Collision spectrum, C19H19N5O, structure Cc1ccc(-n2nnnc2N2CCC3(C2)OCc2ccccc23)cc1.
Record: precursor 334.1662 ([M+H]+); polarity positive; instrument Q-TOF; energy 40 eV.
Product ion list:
big peaks [30-100%]:
160.0875 146.0719 260.1188
mid-size peaks [5-30%]:
91.0548 [C7H7+] 141.0702 [C11H9+] 133.0734 131.0861 [C10H11+]
